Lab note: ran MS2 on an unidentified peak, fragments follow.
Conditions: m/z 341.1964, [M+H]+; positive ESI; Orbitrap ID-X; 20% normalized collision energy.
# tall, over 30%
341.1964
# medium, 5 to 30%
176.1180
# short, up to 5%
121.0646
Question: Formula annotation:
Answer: C19H24N4O2
Question: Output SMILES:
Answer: CC(Oc1ccccc1)C(=O)NCC1CCN(c2cnccn2)CC1
